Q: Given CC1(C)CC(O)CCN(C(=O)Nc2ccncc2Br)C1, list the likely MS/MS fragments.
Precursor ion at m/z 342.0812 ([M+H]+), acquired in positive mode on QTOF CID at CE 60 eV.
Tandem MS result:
198.9515 100
173.9548 17
172.9714 41
124.1132 17
120.0318 25
119.0243 14
94.0529 16
81.0700 12
